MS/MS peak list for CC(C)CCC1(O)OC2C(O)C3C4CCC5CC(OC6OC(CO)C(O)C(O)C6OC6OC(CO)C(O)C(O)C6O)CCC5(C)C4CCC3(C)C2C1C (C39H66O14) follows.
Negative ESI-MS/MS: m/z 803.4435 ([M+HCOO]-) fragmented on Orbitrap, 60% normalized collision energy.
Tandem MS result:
major: 59.0134 [C2H3O2-],71.0134 [C3H3O2-],85.0291 [C4H5O2-],89.0239 [C3H5O3-],101.0240 [C4H5O3-],113.0240 [C5H5O3-]
moderate: 73.0292 [C3H5O2-],83.0133 [C4H3O2-]
